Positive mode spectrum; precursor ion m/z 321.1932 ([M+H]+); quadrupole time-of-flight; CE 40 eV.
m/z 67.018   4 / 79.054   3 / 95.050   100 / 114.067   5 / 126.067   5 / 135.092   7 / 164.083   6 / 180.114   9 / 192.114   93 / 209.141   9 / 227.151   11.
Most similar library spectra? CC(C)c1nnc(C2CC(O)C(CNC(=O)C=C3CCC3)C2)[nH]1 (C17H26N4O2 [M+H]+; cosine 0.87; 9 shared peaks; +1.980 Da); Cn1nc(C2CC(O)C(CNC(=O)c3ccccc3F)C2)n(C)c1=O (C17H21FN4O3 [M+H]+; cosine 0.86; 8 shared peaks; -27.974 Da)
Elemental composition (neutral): C16H24N4O3
Canonical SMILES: Cn1nc(C2CC(O)C(CNC(=O)C=C3CCC3)C2)n(C)c1=O
